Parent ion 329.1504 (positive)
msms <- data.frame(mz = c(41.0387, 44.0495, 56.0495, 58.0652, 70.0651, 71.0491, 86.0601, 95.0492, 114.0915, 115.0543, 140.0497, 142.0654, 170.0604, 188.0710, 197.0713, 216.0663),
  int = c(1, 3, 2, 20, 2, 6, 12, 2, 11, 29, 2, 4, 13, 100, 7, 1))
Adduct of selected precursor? [M+H]+
Formulas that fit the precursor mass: C14H27F2O2PS (-1.9 ppm), C9H22FN6O4P (+2.1 ppm), C18H20N2O4 (+2.5 ppm), C16H25FN2S2 (-3.6 ppm), C12H22F2N2O6 (-4.5 ppm); 23 CHNOPSFCl formulas within 5 ppm
Neutral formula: C18H20N2O4
Identify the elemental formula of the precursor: C18H21N2O4+
MS2 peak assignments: 188.0710 C11H10NO2+, 170.0604 C11H8NO+, 58.0652 C3H8N+
Which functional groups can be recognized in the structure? amide, alcohol, benzene ring, pyridine, morpholine
Proposed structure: C1CN(C(=O)c2cc(Oc3ccccc3)ccn2)C(CCO)CO1
Which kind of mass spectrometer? Orbitrap ID-X
Collision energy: NCE 60%
